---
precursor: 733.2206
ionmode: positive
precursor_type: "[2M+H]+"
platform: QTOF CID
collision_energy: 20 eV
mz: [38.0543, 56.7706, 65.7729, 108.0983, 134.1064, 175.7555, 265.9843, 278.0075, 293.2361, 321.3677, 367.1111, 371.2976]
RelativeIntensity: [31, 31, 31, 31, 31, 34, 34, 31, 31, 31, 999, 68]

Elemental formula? C17H22N2O3S2. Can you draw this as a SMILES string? Cc1ccc(S(=O)(=O)Nc2cc(CN3CCOCC3)ccc2C)s1.
